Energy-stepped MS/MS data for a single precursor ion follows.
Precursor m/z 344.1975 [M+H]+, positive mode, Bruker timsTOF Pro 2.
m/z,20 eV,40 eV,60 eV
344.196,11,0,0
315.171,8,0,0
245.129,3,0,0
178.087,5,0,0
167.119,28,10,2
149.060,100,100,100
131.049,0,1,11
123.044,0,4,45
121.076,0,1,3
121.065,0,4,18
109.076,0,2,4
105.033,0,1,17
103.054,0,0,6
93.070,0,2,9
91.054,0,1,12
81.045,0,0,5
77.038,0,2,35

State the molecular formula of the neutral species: C19H25N3O3
Proposed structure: CCn1cc(C2OCCC2CNCc2ccc3c(c2)OCCO3)cn1
Putative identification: [(2,3-dihydro-1,4-benzodioxin-6-yl)methyl]({[2-(1-ethyl-1H-pyrazol-4-yl)oxolan-3-yl]methyl})amine
